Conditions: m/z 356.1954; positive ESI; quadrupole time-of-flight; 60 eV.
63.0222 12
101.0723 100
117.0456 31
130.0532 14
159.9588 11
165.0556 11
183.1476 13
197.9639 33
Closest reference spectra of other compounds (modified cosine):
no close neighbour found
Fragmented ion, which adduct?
[M+Na]+
Neutral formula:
C18H27N3O3
Key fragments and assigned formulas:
183.1476 C8H20N2NaO+, 130.0532 C8H6N2+, 101.0723 C4H9N2O+
Structural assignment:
c1ccc(NC(C)=O)cc1OCCNC(=O)N(C)C1CCCCC1
